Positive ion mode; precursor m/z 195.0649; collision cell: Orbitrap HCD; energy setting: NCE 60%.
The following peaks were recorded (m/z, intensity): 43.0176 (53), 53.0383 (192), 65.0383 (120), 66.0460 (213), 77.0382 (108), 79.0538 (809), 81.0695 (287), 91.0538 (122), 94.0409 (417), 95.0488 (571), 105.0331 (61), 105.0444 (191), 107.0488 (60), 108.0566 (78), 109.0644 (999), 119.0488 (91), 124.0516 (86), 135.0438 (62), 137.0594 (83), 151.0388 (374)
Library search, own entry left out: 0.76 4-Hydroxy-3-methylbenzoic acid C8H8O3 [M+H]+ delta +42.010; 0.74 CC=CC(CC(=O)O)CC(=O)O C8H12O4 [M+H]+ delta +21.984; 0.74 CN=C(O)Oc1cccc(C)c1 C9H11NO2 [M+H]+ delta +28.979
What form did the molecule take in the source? [M+H]+
Which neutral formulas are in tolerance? C8H12F2OS (-0.4 ppm), C10H10O4 (-1.5 ppm), C5H11ClN4O2 (+2.9 ppm)
Formula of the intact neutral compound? C10H10O4
Which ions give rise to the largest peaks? 109.0644 C7H9O+, 95.0488 C6H7O+, 79.0538 C6H7+
Chemotaxonomic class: Organoheterocyclic compounds / Isocoumarans
Biosynthetic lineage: Polyketides > Cyclic polyketides > Phthalide derivatives
Anyone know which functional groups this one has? lactone; methoxy; benzene ring
Structure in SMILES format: c1c(OC)cc(OC)c2c1COC2=O
Which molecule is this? 5,7-Dimethoxyphthalide
Known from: Helichrysum italicum
